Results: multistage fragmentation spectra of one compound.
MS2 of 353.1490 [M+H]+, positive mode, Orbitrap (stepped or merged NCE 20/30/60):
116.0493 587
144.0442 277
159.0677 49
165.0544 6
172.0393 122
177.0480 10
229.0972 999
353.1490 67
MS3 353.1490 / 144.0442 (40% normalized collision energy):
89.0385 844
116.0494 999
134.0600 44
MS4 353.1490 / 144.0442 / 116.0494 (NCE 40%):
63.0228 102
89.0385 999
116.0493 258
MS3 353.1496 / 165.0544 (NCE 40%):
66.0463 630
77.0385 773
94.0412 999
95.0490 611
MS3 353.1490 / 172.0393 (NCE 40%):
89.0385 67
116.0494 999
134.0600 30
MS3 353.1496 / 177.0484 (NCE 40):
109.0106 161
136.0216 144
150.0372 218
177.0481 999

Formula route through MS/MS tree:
C20H21N2O4+, minus C11H15NO3 gives C9H6NO+, minus CO gives C8H6N+
C20H21N2O4+, minus C10H15NO2 gives C10H6NO2+
Question: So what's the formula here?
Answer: C20H20N2O4
Question: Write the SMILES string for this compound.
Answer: COc1ccccc1OCCN(C)C(=O)c1cc(=O)[nH]c2ccccc12
Question: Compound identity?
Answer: N-[2-(2-methoxyphenoxy)ethyl]-N-methyl-2-oxo-1,2-dihydroquinoline-4-carboxamide
